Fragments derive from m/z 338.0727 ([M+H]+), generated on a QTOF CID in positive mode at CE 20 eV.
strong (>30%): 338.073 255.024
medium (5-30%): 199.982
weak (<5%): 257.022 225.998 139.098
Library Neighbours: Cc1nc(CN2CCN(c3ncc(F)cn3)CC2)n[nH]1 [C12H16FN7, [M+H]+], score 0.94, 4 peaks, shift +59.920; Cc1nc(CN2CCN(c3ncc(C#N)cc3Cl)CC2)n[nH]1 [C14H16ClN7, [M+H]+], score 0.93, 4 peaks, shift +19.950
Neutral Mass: 337.0651
Formula: C12H16BrN7
Smiles: Cc1nc(CN2CCN(c3ncc(Br)cn3)CC2)n[nH]1
